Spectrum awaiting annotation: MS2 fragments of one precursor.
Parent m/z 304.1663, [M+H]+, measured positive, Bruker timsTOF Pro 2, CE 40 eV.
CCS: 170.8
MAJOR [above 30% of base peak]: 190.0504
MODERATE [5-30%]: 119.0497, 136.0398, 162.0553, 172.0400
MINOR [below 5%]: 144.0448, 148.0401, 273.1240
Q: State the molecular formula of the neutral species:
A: C16H21N3O3
Q: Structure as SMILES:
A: CNC1CCCN(C(=O)c2cccc3c2OC(C)C(=O)N3)C1
